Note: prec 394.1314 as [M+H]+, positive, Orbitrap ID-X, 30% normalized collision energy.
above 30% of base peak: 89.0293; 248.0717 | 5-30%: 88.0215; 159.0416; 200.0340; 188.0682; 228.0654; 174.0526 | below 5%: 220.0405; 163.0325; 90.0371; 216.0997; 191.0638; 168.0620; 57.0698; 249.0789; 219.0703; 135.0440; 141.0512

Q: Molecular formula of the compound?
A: C18H18F3N5S
Q: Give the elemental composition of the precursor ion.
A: C18H19F3N5S+
Q: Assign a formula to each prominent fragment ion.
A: 248.0717 C11H13F3NS+, 228.0654 C11H12F2NS+, 188.0682 C9H9F3N+, 174.0526 C8H7F3N+, 159.0416 C8H6F3+, 89.0293 C3H7NS+, 88.0215 C3H6NS+
Q: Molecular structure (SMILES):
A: FC(F)(F)c1ccccc1CNCCCSc1nnnn1-c1ccccc1
